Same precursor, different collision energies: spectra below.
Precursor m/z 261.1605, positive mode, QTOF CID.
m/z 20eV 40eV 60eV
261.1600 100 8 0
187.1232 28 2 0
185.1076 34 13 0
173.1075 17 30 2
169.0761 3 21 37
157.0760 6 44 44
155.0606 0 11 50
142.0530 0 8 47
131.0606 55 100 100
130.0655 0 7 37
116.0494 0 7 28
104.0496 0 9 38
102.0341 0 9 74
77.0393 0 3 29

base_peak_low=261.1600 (C15H21N2O2+); base_peak_high=131.0606 (C8H7N2+)
What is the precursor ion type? [M+H]+. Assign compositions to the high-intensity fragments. 187.1232 C12H15N2+, 185.1076 C12H13N2+, 173.1075 C11H13N2+, 169.0761 C11H9N2+, 157.0760 C10H9N2+, 155.0606 C10H7N2+, 142.0530 C9H6N2+, 131.0606 C8H7N2+. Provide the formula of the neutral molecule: C15H20N2O2. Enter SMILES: COCC1CN(c2ccc(C#N)cc2)CC(C)(C)O1.
